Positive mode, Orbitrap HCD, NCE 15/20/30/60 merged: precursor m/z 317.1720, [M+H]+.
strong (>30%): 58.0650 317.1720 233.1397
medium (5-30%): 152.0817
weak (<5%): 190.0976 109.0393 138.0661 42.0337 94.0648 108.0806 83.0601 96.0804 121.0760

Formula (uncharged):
C15H20N6O2
Enter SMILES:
COc1ccnc(N2CC3CN(Cc4nc(C)no4)CC3C2)n1
